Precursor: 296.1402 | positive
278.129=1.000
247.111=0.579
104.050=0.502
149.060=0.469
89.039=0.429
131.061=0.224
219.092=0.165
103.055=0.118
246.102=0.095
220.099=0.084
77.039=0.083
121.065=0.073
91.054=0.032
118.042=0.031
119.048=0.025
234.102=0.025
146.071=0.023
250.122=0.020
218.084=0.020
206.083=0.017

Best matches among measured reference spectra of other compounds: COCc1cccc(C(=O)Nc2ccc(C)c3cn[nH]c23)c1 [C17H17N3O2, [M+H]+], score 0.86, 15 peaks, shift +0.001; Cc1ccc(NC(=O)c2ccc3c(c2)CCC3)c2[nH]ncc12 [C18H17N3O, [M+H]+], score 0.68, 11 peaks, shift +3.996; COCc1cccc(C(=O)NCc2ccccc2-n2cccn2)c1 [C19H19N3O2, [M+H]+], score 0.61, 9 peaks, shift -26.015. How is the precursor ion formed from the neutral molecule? [M+H]+. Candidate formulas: C11H23Cl2N5 (-0.4 ppm), C17H17N3O2 (+2.9 ppm), C14H21ClF3N (+5.0 ppm); 22 CHNOPSFCl formulas within 10 ppm. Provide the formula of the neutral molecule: C17H17N3O2. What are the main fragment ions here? 278.129 C17H16N3O+; 247.111 C16H13N3+; 246.102 C16H12N3+; 149.060 C9H9O2+; 131.061 C8H7N2+; 104.050 C7H6N+; 103.055 C8H7+; 89.039 C7H5+. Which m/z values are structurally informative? 91.054 = benzyl/tropylium; 77.039 = phenyl. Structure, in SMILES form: COCc1ccc(C(=O)Nc2ccc(C)c3cn[nH]c23)cc1. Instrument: Bruker timsTOF Pro 2. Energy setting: 40 eV. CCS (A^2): 172.4.
